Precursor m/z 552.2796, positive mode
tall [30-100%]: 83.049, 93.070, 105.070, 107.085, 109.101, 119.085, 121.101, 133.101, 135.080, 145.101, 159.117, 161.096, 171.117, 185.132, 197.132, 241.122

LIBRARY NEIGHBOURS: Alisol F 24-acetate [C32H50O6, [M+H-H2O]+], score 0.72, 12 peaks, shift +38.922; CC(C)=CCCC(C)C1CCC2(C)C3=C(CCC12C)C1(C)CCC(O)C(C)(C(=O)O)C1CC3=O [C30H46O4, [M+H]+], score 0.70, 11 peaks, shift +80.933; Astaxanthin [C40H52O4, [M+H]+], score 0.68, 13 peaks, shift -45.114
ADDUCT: [M+NH4]+
FORMULA: C28H38O10
CLASS: Steroid lactones
SMILES: C=C1CC2C3(C)C(O)CC(=O)C(C)(C)C3C(O)C(OC(C)=O)C2(C)C2C(=O)OC(C)(C(=O)OC)C(=O)C12C
INSTRUMENT: Orbitrap ID-X
COLLISION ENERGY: NCE 60%
